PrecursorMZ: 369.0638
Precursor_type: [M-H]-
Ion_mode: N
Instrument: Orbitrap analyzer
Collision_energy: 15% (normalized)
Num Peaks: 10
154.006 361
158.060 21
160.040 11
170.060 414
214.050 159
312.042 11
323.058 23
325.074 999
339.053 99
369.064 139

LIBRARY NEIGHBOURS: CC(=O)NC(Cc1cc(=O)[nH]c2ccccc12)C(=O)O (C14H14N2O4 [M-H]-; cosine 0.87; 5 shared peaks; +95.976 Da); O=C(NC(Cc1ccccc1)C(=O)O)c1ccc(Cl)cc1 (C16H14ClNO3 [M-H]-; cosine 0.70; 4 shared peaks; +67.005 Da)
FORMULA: C19H15ClN2O4
NEUTRAL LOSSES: CO2 (carbon dioxide) to 325.074
CLASS: Benzenoids > Benzene and substituted derivatives > Benzoic acids and derivatives
NAME: rebamipide
SMILES: c1ccc2c(CC(NC(=O)c3ccc(Cl)cc3)C(=O)O)cc(=O)[nH]c2c1
